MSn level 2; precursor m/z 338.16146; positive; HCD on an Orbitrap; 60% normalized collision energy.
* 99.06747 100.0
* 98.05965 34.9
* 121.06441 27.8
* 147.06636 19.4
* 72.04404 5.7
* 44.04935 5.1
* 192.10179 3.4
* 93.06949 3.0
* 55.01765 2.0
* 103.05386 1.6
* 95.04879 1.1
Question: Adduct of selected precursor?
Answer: [M+H]+
Question: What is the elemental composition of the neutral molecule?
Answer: C18H19N5O2
Question: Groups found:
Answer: amide, benzene ring, imidazole
Question: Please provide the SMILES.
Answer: CC(Oc1ccccc1)C(=O)NCCn1ccnc1-c1cnccn1
